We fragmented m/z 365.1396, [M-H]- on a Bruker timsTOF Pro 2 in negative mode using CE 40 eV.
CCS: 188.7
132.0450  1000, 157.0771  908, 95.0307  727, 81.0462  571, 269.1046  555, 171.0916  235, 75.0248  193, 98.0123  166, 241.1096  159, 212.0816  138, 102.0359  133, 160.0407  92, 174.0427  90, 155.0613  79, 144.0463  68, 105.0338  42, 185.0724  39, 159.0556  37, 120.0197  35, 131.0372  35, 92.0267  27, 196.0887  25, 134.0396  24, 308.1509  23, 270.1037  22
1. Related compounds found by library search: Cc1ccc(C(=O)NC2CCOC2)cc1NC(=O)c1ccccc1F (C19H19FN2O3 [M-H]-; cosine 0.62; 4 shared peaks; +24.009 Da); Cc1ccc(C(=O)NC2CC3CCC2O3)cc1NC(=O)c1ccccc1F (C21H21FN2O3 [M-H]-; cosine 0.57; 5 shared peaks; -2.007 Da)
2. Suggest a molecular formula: C20H19FN4O2
3. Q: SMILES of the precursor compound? Cc1nccn1-c1ccccc1CNC(=O)CNC(=O)c1ccccc1F
